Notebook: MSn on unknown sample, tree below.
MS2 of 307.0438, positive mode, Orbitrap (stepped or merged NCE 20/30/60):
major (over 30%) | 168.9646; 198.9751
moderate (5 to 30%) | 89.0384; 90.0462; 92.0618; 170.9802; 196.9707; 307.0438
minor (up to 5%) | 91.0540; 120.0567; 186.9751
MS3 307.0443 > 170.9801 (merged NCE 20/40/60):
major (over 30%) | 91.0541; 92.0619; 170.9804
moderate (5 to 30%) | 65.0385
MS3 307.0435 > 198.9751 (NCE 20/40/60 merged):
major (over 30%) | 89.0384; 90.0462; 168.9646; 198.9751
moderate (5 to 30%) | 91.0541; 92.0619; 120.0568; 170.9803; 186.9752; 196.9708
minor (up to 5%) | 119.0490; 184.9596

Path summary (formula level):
C14H16BrN2O+ -(C7H8N2O)-> C7H8Br+
C14H16BrN2O+ -(C6H8N2)-> C8H8BrO+
How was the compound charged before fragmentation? [M+H]+
Write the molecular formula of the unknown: C14H15BrN2O
Enter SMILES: n1ccc(CNCc2cc(Br)ccc2OC)cc1
Compound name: 1-(5-bromo-2-methoxyphenyl)-N-(pyridin-4-ylmethyl)methanamine
